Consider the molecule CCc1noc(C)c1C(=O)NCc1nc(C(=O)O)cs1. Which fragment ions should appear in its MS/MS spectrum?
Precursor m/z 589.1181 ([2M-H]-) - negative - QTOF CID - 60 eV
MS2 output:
> 113.0175|100
> 112.0101|14
> 177.0666|12
> 126.0013|8
> 250.0657|7
> 209.0383|5
> 153.9963|4
Ion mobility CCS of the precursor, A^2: 230.1
